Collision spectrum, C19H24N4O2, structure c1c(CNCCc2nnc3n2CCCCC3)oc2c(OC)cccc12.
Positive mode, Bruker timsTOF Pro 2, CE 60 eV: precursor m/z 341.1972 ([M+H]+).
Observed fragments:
strong (>30%): 118.042 146.037 161.060
medium (5-30%): 77.039 89.039 90.047 103.055 152.119
